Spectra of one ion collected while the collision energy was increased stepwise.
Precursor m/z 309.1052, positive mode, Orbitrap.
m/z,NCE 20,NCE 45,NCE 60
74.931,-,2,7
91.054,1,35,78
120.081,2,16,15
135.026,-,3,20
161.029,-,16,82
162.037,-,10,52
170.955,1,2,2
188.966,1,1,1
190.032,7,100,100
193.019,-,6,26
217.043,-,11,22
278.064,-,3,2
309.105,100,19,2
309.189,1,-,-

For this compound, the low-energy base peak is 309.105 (C18H17N2OS+) and the high-energy base peak is 190.032 (C10H8NOS+).
{"adduct": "[M+H]+", "fragments": "217.043 C11H9N2OS+, 190.032 C10H8NOS+, 162.037 C9H8NS+, 161.029 C9H7NS+, 120.081 C8H10N+, 91.054 C7H7+", "formula": "C18H16N2OS", "smiles": "CN(Cc1ccccc1)C(=O)c1ccc(-c2cccs2)nc1", "name": "N-BENZYL-N-METHYL-6-(THIOPHEN-2-YL)PYRIDINE-3-CARBOXAMIDE"}
